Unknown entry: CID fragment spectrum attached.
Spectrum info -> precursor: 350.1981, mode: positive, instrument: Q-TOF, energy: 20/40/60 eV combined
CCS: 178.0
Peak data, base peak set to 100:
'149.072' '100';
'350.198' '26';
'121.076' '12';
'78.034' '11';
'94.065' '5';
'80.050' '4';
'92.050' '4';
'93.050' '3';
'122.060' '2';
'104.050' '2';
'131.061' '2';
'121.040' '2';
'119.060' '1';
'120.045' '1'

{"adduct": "[M+H]+", "formula": "C20H23N5O", "smiles": "CN(C)c1ncccc1C(=O)N1CCCN(c2ccccc2C#N)CC1", "name": "2-{4-[2-(dimethylamino)pyridine-3-carbonyl]-1,4-diazepan-1-yl}benzonitrile"}
